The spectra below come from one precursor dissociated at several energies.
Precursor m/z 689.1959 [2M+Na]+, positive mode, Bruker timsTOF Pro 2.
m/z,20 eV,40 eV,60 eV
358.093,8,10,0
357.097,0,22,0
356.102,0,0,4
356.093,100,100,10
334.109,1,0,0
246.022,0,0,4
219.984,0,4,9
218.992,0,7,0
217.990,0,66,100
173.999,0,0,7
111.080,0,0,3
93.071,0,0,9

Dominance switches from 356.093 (C17H19NNaO4S+) to 217.990 (C10H4NO3S+) across the collision energy range.
1. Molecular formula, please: C17H19NO4S
2. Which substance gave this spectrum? 3-ethoxyspiro[3.3]heptan-1-yl 2-(furan-2-yl)-1,3-thiazole-4-carboxylate
3. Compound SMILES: CCOC1CC(OC(=O)c2csc(-c3ccco3)n2)C12CCC2
